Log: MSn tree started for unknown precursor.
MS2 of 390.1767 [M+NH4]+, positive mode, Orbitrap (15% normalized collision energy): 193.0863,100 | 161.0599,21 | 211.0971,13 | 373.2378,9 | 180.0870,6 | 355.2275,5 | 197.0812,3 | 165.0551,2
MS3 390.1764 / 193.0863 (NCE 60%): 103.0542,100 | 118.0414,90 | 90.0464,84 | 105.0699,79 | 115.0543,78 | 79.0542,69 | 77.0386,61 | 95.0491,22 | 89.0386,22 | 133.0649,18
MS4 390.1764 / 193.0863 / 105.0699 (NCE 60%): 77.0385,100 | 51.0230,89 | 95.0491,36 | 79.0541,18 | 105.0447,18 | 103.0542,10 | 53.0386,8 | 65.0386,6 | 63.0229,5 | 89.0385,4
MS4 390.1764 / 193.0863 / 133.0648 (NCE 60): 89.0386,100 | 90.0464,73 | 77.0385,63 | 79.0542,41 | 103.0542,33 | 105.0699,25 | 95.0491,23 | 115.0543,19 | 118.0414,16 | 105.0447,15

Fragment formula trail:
C17H28NO9+, minus C6H15NO6 gives C11H13O3+, minus C2H4O2 gives C9H9O+
1. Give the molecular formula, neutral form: C17H24O9
2. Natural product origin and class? Terpenoids; Monoterpenoids; Menthane monoterpenoids
3. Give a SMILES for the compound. COc1cc(C=CCO)cc(OC)c1OC1OC(CO)C(O)C(O)C1O
4. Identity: Syringin
5. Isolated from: Eleutherococcus senticosus, Viscum album, Magnolia obovata, among others
